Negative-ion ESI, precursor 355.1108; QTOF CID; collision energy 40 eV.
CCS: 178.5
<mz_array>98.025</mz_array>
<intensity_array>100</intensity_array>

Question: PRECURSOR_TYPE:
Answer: [M-H]-
Question: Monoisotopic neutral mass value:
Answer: 356.1184
Question: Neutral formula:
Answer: C16H18F2N2O5
Question: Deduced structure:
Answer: COc1cc(CNC(=O)CCN2C(=O)CCC2=O)ccc1OC(F)F
Question: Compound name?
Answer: N-{[4-(difluoromethoxy)-3-methoxyphenyl]methyl}-3-(2,5-dioxopyrrolidin-1-yl)propanamide
